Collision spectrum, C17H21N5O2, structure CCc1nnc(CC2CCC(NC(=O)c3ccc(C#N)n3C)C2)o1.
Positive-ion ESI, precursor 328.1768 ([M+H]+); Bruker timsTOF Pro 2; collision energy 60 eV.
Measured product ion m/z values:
high [30-100%] at m/z 133.040 [C7H5N2O+].
mid [5-30%] at m/z 78.035 [C5H4N+]	105.045 [C6H5N2+]	113.072 [C5H9N2O+].
low [0-5%] at m/z 107.061 [C6H7N2+].
